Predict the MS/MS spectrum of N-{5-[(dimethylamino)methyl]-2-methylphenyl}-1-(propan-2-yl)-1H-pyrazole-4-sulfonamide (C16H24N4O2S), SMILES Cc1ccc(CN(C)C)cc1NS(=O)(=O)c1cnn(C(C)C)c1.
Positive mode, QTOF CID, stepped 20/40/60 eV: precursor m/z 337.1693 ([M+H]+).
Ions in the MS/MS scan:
high (>30%): 130.9914, 292.1120, 337.1694 | mid (5-30%): 91.0544, 118.0654, 119.0733, 121.0885, 159.0921, 173.0385, 186.1030, 228.1495, 294.1112
Ion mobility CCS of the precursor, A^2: 182.6
